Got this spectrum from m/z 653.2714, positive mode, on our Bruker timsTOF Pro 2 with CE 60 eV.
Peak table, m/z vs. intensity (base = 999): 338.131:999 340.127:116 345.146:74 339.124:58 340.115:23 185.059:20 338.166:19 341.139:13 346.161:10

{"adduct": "[2M+Na]+", "formula": "C17H21N3OS", "precursor_ion": "C34H42N6NaO2S2+"}
